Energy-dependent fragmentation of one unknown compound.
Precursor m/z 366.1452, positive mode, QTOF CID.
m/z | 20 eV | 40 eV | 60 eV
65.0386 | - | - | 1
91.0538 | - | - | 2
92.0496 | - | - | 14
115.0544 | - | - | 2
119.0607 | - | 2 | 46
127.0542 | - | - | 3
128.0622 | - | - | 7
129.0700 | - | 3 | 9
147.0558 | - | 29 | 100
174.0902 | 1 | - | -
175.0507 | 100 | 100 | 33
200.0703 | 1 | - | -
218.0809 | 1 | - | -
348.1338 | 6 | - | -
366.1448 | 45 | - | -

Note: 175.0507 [C9H7N2O2+] is the top peak at low CE, replaced by 147.0558 [C8H7N2O+] once the energy is high.
{"adduct": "[M+H]+", "fragments": "175.0507 C9H7N2O2+; 147.0558 C8H7N2O+; 119.0607 C7H7N2+", "formula": "C20H19N3O4", "smiles": "Cn1c(=O)[nH]c2ccc(C(=O)N3CC(C(=O)O)C(c4ccccc4)C3)cc21"}
